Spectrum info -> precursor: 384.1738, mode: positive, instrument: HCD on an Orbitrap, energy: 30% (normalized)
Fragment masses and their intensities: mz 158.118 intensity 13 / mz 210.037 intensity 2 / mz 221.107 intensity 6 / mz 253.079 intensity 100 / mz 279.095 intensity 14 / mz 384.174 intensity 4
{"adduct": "[M+H]+", "formula": "C21H25N3O2S", "class": "Dibenzothiazepines", "name": "quetiapine", "smiles": "OCCOCCN1CCN(C2=Nc3ccccc3Sc3ccccc32)CC1"}
